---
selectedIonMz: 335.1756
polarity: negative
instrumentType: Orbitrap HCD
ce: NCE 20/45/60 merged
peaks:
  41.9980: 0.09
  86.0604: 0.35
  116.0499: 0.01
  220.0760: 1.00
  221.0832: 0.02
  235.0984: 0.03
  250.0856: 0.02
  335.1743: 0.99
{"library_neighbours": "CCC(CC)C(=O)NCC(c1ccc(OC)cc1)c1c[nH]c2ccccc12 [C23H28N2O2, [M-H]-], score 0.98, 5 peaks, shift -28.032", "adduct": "[M-H]-", "neutral_mass": "336.1838", "formula": "C21H24N2O2", "diagnostic_ions": "41.9980 = cyanate", "name": "N-[2-(1H-indol-3-yl)-2-(4-methoxyphenyl)ethyl]-2-methylpropanamide", "smiles": "COc1ccc(C(CNC(=O)C(C)C)c2c[nH]c3ccccc23)cc1"}
